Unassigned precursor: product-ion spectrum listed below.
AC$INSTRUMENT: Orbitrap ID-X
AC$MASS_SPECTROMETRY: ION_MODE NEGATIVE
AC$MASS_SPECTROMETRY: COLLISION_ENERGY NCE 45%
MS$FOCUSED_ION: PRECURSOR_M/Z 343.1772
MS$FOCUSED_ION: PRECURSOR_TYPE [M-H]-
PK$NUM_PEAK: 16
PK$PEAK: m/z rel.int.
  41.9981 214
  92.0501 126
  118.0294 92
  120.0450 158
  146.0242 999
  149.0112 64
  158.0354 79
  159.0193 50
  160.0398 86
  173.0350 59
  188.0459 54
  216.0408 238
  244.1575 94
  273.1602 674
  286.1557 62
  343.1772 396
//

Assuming [M-H]-, what neutral mass results? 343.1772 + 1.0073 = 344.1845 Da.
23 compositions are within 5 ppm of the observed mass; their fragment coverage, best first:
C18H24N4O3 -1.1 ppm, 100%
C12H25N8O2P +1.9 ppm, 82%
C11H21FN10O2 +3.4 ppm, 82%
C11H24N10OS -3.1 ppm, 51%
C18H24N4O3 was retained as the molecular formula: -1.1 ppm, RDBE 9, best fragment agreement.
Interpreting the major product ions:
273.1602 C16H21N2O2-, loss of C2H2N2O
216.0408 C10H6N3O3-, loss of C8H17N
146.0242 C8H4NO2-, loss of C10H19N3O
120.0450 C7H6NO-, loss of C11H17N3O2
41.9981 CNO-, loss of C17H23N3O2; cyanate
Fragment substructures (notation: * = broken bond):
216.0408 *C(=O)Nc1ccc(C2=NNC(=O)CO2)cc1
120.0450 *C(=O)Nc1ccc(*)cc1
Compound: CC1CCN(C(=O)Nc2ccc(C3=NNC(=O)CO3)cc2)CC1(C)C; Formula: C18H24N4O3
